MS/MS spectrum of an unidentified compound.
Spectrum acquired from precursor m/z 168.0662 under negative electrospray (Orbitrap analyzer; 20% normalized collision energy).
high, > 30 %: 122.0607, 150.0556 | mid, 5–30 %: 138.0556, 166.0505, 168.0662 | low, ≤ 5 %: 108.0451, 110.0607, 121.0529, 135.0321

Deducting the [M-H]- adduct from the precursor gives 168.0662 + 1.0073 = 169.0735 Da.
Searched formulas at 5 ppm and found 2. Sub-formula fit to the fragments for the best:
C6H13F2NS -1.2 ppm, 15%
C8H11NO3 -2.5 ppm, 100%
Since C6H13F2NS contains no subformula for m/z 150.0556, and C8H11NO3 yields C8H8NO2-, the latter is preferred.
Selected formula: C8H11NO3 (error -2.5 ppm, RDBE 4).
Fragment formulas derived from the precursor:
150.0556 C8H8NO2-, loss of water (H2O)
138.0556 C7H8NO2-, loss of formaldehyde (CH2O)
122.0607 C7H8NO-, loss of CH2O2
121.0529 C7H7NO-, loss of CH3O2
108.0451 C6H6NO-, loss of C2H4O2
Observed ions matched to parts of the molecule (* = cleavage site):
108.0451 *c1cnc(C)c(O)c1*
The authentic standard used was pyridoxine, C8H11NO3, SMILES Cc1ncc(CO)c(CO)c1O.
Which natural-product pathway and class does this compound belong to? Alkaloids / Nicotinic acid alkaloids
